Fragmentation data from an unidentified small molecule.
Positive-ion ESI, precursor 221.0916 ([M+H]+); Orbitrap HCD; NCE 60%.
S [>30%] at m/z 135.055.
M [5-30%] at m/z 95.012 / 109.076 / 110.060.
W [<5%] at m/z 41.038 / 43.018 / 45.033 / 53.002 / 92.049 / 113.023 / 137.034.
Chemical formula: C11H12N2O3. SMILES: Cc1cc(NC(=O)C2(C(=O)O)CC2)ccn1.
